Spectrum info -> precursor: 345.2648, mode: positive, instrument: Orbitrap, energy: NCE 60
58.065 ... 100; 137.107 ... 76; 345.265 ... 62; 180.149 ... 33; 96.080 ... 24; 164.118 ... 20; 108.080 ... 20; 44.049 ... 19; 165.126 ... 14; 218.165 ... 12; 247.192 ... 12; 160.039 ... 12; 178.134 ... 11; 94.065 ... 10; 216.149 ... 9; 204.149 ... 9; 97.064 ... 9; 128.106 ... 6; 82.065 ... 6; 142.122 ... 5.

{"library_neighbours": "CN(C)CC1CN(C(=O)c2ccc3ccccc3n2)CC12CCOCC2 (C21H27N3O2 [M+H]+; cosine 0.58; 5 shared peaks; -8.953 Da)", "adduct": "[M+H]+", "formula": "C20H32N4O", "fragments": "180.149 C10H18N3+, 165.126 C9H15N3+, 164.118 C9H14N3+, 137.107 C8H13N2+, 108.080 C7H10N+, 96.080 C6H10N+, 58.065 C3H8N+, 44.049 C2H6N+", "smiles": "CC(C)(C)c1ccc(N2CC3CN(CC4CCCOC4)CC3C2)nn1"}
